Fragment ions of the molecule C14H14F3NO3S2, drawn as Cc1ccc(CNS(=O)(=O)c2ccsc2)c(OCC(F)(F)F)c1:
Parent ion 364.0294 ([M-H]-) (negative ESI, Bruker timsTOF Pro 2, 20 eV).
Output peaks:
[82.9962: 2 = C4H3S-; 146.9579: 64 = C4H3O2S2-; 203.9592: 9; 212.0534: 3; 223.9655: 6; 240.0487: 5; 280.0255: 25; 286.0001: 2; 304.0102: 6 = C14H10NO3S2-; 324.0156: 3 = C14H11FNO3S2-; 344.0227: 16 = C14H12F2NO3S2-; 364.0287: 100 = C14H13F3NO3S2-]
Ion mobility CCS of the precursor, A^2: 174.5
